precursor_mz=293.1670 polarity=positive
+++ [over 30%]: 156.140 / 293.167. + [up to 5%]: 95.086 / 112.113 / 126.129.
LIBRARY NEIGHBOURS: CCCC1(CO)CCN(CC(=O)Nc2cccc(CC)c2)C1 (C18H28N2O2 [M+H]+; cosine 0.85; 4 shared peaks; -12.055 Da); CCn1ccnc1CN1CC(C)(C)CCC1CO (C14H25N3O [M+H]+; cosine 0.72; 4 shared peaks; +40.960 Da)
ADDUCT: [M+H]+
CANDIDATE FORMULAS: C18H25ClO (+1.1 ppm), C9H21FN8S (+1.1 ppm), C16H21FN2O2 (+3.5 ppm), C13H25FN2O2S (-8.1 ppm); 17 CHNOPSFCl formulas within 10 ppm
FORMULA: C16H21FN2O2
SMILES: CCCC1(CO)CCN(Cc2nc3ccc(F)cc3o2)C1
INSTRUMENT: Bruker timsTOF Pro 2
COLLISION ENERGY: 20/40/60 eV combined
CCS: 170.4
